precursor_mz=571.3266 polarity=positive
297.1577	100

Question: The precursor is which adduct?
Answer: [2M+Na]+
Question: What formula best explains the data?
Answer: C16H22N2O2
Question: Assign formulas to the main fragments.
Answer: 297.1577 C16H22N2NaO2+
Question: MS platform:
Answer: Bruker timsTOF Pro 2
Question: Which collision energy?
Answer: 60 eV
Question: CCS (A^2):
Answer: 234.9
